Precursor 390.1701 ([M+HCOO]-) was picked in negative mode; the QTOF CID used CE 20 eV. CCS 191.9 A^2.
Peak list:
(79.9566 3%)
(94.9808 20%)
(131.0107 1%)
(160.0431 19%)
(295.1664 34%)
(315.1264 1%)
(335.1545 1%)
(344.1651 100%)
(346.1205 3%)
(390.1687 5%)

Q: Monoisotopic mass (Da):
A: 345.1722
Q: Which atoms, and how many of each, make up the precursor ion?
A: C16H28N3O6S-
Q: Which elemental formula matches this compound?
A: C15H27N3O4S
Q: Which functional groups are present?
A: sulfone; tertiary amine; urea; morpholine; pyrrolidine
Q: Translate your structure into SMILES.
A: C1CN(C(C)(C)CNC(=O)N2CC3CCS(=O)(=O)C3C2)CCO1
